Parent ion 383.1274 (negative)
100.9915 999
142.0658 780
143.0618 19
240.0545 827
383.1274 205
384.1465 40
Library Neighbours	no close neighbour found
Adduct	[M-H]-
Formula	C20H21ClN4O2
Fragments	240.0545 C10H11ClN3O2-; 142.0658 C10H8N-; 100.9915 C3H2ClN2-
Groups	amide; alcohol; benzene ring; pyridine; pyrazole; aryl chloride
Name	rac-N-[(1R,2R)-4-[(4-chloro-1H-pyrazol-1-yl)methyl]-2-hydroxycyclopentyl]-2-(quinolin-7-yl)acetamide
Smiles	O=C(Cc1ccc2cccnc2c1)NC1CC(Cn2cc(Cl)cn2)CC1O
Instrument	Bruker timsTOF Pro 2
Collision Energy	20 eV
Ccs	201.3
